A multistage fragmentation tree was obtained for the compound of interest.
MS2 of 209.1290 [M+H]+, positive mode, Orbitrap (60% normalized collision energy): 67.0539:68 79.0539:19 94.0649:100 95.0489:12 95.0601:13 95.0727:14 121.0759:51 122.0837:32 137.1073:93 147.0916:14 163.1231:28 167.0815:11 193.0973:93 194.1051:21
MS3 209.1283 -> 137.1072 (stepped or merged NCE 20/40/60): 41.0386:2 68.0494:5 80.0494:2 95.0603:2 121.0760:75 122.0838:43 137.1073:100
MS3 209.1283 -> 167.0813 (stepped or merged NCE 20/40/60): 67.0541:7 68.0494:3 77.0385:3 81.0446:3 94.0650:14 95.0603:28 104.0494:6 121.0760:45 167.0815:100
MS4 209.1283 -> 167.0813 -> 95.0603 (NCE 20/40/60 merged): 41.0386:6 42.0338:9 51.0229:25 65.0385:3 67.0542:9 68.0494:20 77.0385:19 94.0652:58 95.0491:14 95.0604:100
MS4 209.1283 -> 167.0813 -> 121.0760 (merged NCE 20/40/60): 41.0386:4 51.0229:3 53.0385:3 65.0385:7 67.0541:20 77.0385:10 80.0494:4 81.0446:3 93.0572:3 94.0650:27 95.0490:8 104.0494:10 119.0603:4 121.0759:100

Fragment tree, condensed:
C11H17N2O2+ -(C3H4O2)-> C8H13N2+
C11H17N2O2+ -(C3H6)-> C8H11N2O2+ -(C3H4O2)-> C5H7N2+
C11H17N2O2+ -(C3H6)-> C8H11N2O2+ -(CH2O2)-> C7H9N2+
Q: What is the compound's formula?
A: C11H16N2O2
Q: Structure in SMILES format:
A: c12nc(C(C)C)[nH]c1CC(C(=O)O)CC2
